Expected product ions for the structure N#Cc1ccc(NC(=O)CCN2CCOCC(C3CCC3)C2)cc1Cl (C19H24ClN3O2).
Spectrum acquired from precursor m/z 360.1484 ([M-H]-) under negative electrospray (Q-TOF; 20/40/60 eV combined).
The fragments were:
151.0065 23
176.9867 3
191.0004 3
205.0158 6
224.0837 3
248.0598 4
332.1184 7
360.1474 100
CCS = 195.4
